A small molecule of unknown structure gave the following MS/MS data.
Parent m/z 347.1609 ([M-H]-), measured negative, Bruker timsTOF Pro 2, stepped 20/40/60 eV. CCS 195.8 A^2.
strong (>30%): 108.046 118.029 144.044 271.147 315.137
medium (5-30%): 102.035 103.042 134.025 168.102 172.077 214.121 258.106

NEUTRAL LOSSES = CH4O (methanol) to 315.137
FORMULA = C18H24N2O5
SMILES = COC(=O)C(CC(C)C)N(C)C(=O)CC1Oc2ccccc2NC1=O
NAME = methyl (2S)-4-methyl-2-[N-methyl-2-(3-oxo-3,4-dihydro-2H-1,4-benzoxazin-2-yl)acetamido]pentanoate
